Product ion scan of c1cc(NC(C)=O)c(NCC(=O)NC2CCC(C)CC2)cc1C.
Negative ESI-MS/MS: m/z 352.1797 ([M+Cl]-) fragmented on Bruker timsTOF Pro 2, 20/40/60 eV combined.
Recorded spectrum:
{"mz_array": [131.0615, 154.1260, 159.0921, 161.0726, 274.1919, 316.2027, 352.1788], "intensity_array": [15, 4, 3, 10, 29, 100, 48], "ion": ["C8H7N2-", "", "C10H11N2-", "C9H9N2O-", "C16H24N3O-", "C18H26N3O2-", ""]}
